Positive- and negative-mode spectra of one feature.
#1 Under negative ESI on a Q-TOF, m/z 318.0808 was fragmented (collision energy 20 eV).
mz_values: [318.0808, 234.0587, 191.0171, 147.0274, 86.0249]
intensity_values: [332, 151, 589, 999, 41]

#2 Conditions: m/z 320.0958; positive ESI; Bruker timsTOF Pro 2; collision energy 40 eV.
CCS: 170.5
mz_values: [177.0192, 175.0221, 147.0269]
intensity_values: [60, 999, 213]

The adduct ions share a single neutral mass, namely 319.0881 from 318.0808 as [M-H]-; 319.0885 from 320.0958 as [M+H]+.
Formula: C16H17NO4S
Fragments: from the [M-H]- precursor, 234.0587 C12H12NO2S-, 147.0274 C9H7S-, 86.0249 C3H4NO2-
Smiles: c12ccccc1sc(C(=O)N1CCOC(CC(=O)O)C1)c2C
